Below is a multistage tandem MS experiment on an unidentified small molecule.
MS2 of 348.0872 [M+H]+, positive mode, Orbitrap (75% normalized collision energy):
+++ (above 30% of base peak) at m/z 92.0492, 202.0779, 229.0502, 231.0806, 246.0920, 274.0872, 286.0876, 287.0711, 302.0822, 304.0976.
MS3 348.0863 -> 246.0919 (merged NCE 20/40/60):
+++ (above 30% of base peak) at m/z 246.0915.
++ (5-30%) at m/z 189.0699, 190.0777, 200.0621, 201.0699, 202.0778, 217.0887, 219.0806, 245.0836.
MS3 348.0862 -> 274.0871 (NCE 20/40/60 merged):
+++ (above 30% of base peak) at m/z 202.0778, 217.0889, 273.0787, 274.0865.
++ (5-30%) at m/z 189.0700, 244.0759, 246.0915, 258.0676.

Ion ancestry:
C20H14NO5+ -(C2H2O3)-> C18H12NO2+
FORMULA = C20H13NO5
CLASS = Organoheterocyclic compounds > Benzopyrans > 1-benzopyrans
SMILES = Nc1ccc2c(c1)C1(OC2=O)c2ccc(O)cc2Oc2cc(O)ccc21
NAME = 6-Aminofluorescein
